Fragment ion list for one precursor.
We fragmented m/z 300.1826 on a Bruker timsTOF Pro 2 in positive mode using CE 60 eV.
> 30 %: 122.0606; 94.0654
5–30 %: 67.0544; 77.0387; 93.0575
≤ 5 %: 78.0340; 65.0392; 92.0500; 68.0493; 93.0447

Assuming [M+H]+, what neutral mass results? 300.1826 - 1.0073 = 299.1753 Da.
Formula: C16H21N5O, +2.4 ppm, RDBE 9 (one of 16 candidates at 10 ppm).
What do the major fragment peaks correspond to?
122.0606 C7H8NO+, loss of C9H14N4
94.0654 C6H8N+, loss of C10H14N4O
93.0575 C6H7N+, loss of C10H15N4O
78.0340 C5H4N+, loss of C11H18N4O
77.0387 C6H5+, loss of C10H17N5O
Everything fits Cc1ccc(C(=O)NCc2nnc(C3CC3)n2C2CC2)n1C, a C16H21N5O molecule.
